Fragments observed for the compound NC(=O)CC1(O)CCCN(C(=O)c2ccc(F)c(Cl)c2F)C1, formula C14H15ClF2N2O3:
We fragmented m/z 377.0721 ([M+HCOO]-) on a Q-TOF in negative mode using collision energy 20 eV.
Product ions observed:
strong (>30%): 311.0604 [C14H13ClFN2O3-]
medium (5-30%): 252.0233 [C12H8ClFNO2-] 294.0332 [C14H10ClFNO3-] 272.0293 [C12H9ClF2NO2-] 331.0660 [C14H14ClF2N2O3-] 267.0702 [C13H13ClFN2O-] 269.0493 [C12H11ClFN2O2-]
weak (<5%): 268.0545 [C13H12ClFNO2-] 293.0497 [C14H11ClFN2O2-]
